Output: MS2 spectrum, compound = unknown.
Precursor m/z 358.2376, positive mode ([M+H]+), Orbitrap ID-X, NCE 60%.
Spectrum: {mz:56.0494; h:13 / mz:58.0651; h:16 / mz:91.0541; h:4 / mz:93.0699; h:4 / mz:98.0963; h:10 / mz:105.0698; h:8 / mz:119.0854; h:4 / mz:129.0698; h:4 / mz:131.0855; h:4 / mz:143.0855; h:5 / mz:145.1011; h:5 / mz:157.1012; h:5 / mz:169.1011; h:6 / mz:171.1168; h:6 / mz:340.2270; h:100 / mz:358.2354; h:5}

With [M+H]+ as the ion type, we get M = 358.2376 - 1.0073 = 357.2303.
Candidates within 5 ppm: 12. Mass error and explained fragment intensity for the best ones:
C22H31NO3 -0.2 ppm, 100%
C15H31N7OS -2.1 ppm, 87%
C17H32ClN5O +2.2 ppm, 82%
Best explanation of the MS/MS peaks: C22H31NO3 (-0.2 ppm, RDBE 8).
My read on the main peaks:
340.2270 C22H30NO2+, loss of water (H2O)
171.1168 C13H15+, loss of C9H17NO3
169.1011 C13H13+, loss of C9H19NO3
145.1011 C11H13+, loss of C11H19NO3
143.0855 C11H11+, loss of C11H21NO3
105.0698 C8H9+, loss of C14H23NO3
98.0963 C6H12N+, loss of C16H20O3
58.0651 C3H8N+, loss of C19H24O3
56.0494 C3H6N+, loss of C19H26O3
Candidate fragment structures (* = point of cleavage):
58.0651 *CN(*)CC
56.0494 *CN(*)CC
Biosynthetic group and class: Terpenoids > Diterpenoids
Where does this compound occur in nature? Aconitum karakolicum, Aconitum napellus, Aconitum soongaricum, Aconitum monticola, among others
Everything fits Songorine, C22H31NO3, SMILES C1CC(O)C23C4C(CC2C1(C)CN4CC)C12CC(C(=C)C1O)C(=O)CC23.
